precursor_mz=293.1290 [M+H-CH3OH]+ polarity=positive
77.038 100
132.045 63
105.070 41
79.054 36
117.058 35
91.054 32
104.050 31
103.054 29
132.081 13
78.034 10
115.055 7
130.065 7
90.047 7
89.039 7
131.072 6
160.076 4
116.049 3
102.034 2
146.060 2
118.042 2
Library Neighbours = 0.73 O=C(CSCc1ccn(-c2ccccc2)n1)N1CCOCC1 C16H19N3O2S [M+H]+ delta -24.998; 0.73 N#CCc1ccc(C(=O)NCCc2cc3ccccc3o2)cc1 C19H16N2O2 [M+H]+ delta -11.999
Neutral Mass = 324.1474
Formula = C19H20N2O3
Fragments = 115.055 C9H7+; 105.070 C8H9+; 103.054 C8H7+; 91.054 C7H7+; 90.047 C7H6+; 89.039 C7H5+; 79.054 C6H7+; 77.038 C6H5+
Smiles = COC(c1ccccc1)c1nnc(COc2cc(C)cc(C)c2)o1
Instrument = Bruker timsTOF Pro 2
Collision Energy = 60 eV
Ccs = 173.1
